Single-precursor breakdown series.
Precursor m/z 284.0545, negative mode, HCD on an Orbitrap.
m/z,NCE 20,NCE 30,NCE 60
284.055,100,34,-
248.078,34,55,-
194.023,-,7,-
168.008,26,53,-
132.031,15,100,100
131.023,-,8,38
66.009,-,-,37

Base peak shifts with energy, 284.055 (C10H11ClN5O3-) first, then 132.031 (C5H2N5-) at the top of the ramp.
ADDUCT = [M-H]-
FRAGMENTS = 248.078 C10H10N5O3-; 168.008 C5H3ClN5-; 132.031 C5H2N5-; 131.023 C5HN5-
FORMULA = C10H12ClN5O3
SMILES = Nc1nc(Cl)nc2c1ncn2C1CC(O)C(CO)O1
NAME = Cladribine
